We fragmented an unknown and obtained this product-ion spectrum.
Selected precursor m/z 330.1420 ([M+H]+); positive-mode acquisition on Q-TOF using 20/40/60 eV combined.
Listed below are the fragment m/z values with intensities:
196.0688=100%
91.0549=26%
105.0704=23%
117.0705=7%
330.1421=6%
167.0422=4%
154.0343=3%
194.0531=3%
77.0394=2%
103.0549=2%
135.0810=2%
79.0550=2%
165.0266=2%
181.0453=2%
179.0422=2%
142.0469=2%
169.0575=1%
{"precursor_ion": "C18H18F2N3O+", "formula": "C18H17F2N3O", "rdbe": "11", "groups": "alcohol, aniline nitrogen, benzene ring, pyrimidine, aryl fluoride", "smiles": "CN(c1ncnc2cc(F)c(F)cc12)C(CCO)c1ccccc1", "name": "3-[(6,7-difluoroquinazolin-4-yl)(methyl)amino]-3-phenylpropan-1-ol"}
